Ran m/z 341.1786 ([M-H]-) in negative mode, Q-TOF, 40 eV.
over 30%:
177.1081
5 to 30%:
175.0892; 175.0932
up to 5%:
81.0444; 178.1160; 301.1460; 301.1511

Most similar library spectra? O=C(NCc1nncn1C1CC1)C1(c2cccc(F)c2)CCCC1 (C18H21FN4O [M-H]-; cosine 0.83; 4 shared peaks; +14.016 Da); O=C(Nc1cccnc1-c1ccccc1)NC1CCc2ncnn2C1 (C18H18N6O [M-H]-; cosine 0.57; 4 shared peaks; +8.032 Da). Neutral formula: C19H23FN4O. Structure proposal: O=C(NCc1nncn1C1CC1)C1(c2cccc(F)c2)CCCCC1. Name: N-[(4-cyclopropyl-4H-1,2,4-triazol-3-yl)methyl]-1-(3-fluorophenyl)cyclohexane-1-carboxamide.
